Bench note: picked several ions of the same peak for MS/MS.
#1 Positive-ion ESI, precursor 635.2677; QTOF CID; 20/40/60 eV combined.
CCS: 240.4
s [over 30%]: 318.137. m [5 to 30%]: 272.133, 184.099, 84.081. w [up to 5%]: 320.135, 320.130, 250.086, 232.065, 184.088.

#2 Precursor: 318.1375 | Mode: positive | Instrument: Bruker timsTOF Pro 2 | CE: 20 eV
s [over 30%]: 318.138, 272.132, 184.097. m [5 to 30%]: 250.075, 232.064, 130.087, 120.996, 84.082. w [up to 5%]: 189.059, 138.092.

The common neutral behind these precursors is 317.1302 from 635.2677 as [2M+H]+; 317.1302 from 318.1375 as [M+H]+.
{"formula": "C14H23NO5S", "fragments": "from the [M+H]+ precursor, 272.132 C13H22NO3S+; 232.064 C9H14NO4S+; 184.097 C9H14NO3+; 130.087 C6H12NO2+; 120.996 C3H5O3S+", "smiles": "CC1(C(=O)O)CCN(C(=O)CCS(=O)(=O)C2CCCC2)C1"}
